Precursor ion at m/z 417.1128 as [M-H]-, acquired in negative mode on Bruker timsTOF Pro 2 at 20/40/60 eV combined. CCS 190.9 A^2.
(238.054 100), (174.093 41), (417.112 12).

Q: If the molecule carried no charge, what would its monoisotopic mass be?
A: 418.1199
Q: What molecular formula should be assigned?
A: C20H22N2O6S
Q: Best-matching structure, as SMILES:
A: COC(=O)c1ccc(C)c(NS(=O)(=O)c2ccc3c(c2)CC(C)N3C(C)=O)c1O
